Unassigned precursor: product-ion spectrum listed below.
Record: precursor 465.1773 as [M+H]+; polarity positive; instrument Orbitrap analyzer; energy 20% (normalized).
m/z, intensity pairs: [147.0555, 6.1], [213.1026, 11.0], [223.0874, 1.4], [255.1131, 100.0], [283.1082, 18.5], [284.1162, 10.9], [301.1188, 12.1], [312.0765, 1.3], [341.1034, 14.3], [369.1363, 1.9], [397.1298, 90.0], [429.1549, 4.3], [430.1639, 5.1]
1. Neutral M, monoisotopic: 464.1696
2. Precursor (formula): C24H25N4O6+
3. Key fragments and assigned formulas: 397.1298 C23H17N4O3+; 341.1034 C20H13N4O2+; 301.1188 C16H17N2O4+; 283.1082 C16H15N2O3+; 255.1131 C15H15N2O2+
4. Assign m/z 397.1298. C23H17N4O3+
5. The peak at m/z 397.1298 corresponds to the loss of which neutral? CH8O3
6. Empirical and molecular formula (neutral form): C24H24N4O6
7. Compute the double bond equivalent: 15
8. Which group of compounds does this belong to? Organic acids and derivatives > Carboxylic acids and derivatives > Amino acids, peptides, and analogues
9. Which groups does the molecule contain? ester, lactam, alcohol, methoxy, benzene ring, pyrimidine
10. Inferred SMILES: COC(=O)C(CC1(O)c2ccccc2N2C(=O)C(C)(C)N(O)C21)n1cnc2ccccc2c1=O
11. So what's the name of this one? Tryptoquivaline R
